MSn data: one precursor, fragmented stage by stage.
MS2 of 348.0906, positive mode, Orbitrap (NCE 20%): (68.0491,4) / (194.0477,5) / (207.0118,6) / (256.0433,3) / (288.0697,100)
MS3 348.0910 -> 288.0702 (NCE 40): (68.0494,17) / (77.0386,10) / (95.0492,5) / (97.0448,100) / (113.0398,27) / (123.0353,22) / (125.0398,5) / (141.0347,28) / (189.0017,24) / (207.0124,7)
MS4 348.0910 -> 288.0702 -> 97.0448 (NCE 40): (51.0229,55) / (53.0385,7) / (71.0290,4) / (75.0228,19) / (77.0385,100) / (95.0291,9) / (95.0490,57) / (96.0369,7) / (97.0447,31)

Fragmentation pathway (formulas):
C14H19FNO6S+ -(C2H4O2)-> C12H15FNO4S+ -(C6H9NO4S)-> C6H6F+
ADDUCT: [M+H]+
FORMULA: C14H18FNO6S
SMILES: COC(=O)C1CC(OC)CN1S(=O)(=O)c1cc(F)ccc1OC
